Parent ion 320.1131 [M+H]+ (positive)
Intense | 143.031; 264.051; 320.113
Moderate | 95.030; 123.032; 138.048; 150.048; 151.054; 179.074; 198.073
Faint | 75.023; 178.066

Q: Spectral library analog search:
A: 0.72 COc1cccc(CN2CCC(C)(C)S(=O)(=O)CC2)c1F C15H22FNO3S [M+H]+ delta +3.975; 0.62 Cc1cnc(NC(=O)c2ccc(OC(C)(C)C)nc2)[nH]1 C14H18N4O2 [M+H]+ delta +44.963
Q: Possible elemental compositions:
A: C7H19F2N7OS2 (-0.7 ppm), C14H19F2NO3S (+1.4 ppm), C13H22Cl2F3N (-7.3 ppm); 55 CHNOPSFCl formulas within 10 ppm
Q: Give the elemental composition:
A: C14H19F2NO3S
Q: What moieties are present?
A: sulfone; phenol; tertiary amine; benzene ring; aryl fluoride
Q: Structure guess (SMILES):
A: O=S1(=O)CCN(Cc2c(F)ccc(O)c2F)CCC1(C)C
Q: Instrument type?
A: Bruker timsTOF Pro 2
Q: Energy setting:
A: 20/40/60 eV combined
Q: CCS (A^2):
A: 167.1
